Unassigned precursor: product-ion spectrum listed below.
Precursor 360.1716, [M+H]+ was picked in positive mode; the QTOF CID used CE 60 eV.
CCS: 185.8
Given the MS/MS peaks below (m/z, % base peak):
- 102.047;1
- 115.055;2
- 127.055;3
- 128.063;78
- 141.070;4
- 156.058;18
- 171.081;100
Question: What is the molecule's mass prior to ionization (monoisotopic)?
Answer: 359.1634
Question: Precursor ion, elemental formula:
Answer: C22H22N3O2+
Question: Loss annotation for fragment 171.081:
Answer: C10H11N3O
Question: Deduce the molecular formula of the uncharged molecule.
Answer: C22H21N3O2
Question: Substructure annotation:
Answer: methoxy, tertiary amine, benzene ring, pyridine, pyrimidine
Question: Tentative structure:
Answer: COc1ccc2cc(CN(C)Cc3cc(=O)n4ccccc4n3)ccc2c1
